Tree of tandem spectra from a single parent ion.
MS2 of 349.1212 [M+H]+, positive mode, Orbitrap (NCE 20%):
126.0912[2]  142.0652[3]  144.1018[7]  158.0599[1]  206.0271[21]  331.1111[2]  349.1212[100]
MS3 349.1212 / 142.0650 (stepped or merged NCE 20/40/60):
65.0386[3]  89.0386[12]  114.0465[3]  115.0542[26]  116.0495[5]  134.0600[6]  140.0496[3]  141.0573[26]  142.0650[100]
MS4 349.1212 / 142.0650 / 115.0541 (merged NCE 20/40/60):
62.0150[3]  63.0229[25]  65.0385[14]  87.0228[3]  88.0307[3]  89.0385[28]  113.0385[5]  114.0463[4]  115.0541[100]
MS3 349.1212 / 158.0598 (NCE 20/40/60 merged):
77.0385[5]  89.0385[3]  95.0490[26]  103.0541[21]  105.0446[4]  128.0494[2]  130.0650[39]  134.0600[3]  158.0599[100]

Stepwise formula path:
C17H21N2O4S+, minus C7H13NO4S gives C10H8N+, minus CHN gives C9H7+
formula: C17H20N2O4S
smiles: CCC1C(C(=O)O)CCN1S(=O)(=O)c1c(C)ccc2cccnc12
